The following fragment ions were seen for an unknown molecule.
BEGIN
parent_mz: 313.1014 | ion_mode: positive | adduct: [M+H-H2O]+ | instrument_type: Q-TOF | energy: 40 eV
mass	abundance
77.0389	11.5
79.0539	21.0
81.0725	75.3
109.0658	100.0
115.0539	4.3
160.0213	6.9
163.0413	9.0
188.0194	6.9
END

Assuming [M+H-H2O]+, subtracting the adduct gives 313.1014 + 17.0033 = 330.1047 Da for the neutral.
Mass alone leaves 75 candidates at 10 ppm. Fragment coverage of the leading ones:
C14H19FN2O4S -0.8 ppm, 68%
C12H13F3N6O2 -1.6 ppm, 65%
C17H18N2O3S +2.7 ppm, 65%
C13H17F2N4O2P -3.1 ppm, 68%
C15H20FO5P +4.4 ppm, 65%
Peak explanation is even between C17H18N2O3S and C14H19FN2O4S. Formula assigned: C17H18N2O3S (+2.7 ppm, RDBE 10).
Assigned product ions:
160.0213 C9H6NS+, loss of C8H11NO2
109.0658 C7H9O+, loss of C10H8N2OS
79.0539 C6H7+, loss of C11H10N2O2S
77.0389 C6H5+, loss of C11H12N2O2S; phenyl
Substructures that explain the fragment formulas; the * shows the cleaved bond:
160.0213 *c1cc(-c2ccccc2)ns1
109.0658 *C(=O)C1CCCCC1*
79.0539 *c1ccccc1
77.0389 *c1ccccc1
Annotation: O=C(NC1CCCCC1C(=O)O)c1cc(-c2ccccc2)ns1, C17H18N2O3S
